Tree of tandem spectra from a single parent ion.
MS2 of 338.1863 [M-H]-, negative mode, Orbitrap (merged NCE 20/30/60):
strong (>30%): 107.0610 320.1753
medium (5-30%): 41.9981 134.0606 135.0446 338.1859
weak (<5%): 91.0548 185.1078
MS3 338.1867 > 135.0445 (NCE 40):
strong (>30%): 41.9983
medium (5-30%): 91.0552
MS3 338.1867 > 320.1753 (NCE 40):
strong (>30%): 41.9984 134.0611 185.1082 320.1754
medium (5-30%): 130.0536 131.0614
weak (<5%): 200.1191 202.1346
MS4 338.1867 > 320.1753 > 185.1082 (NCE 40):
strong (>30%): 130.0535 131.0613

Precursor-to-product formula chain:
C20H24N3O2- -(H2O)-> C20H22N3O- -(C8H9NO)-> C12H13N2-
formula: C20H25N3O2
class: Benzenoids > Benzene and substituted derivatives > Anilides
smiles: Cc1ccc(C(=O)NCCCCCC(=O)Nc2ccccc2N)cc1
